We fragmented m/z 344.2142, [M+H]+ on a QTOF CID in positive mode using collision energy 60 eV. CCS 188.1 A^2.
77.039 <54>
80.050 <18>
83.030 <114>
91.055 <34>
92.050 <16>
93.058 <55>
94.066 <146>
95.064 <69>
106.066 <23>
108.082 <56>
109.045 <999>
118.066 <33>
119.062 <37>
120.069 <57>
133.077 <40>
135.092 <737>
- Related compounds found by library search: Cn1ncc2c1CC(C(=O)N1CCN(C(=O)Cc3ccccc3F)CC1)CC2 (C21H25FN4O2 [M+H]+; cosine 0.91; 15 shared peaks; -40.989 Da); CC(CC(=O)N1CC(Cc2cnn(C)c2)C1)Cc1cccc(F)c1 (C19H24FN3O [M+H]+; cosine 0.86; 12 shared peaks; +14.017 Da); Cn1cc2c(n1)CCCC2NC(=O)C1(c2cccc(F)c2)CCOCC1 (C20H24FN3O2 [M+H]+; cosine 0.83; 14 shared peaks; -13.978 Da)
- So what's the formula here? C20H26FN3O
- Fragment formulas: 133.077 C8H9N2+; 120.069 C7H8N2+; 109.045 C7H6F+
- RDBE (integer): 9
- Resolved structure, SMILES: Cn1ncc2c1CC(C(=O)N(Cc1cccc(F)c1)C(C)(C)C)CC2
